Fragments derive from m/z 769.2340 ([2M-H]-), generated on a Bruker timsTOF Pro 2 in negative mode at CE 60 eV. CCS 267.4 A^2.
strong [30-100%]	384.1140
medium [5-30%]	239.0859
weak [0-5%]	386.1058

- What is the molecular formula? C18H19N5O3S
- Ring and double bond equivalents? 12
